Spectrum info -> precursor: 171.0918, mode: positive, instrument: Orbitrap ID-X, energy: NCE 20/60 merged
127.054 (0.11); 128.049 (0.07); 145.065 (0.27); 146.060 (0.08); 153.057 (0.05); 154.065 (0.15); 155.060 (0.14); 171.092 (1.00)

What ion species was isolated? [M+H]+. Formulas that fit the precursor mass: C11H10N2 (+0.7 ppm). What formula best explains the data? C11H10N2. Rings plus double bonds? 8. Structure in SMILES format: c1cccc(-c2ccc(N)nc2)c1. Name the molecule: 2-Amino-5-phenylpyridine.
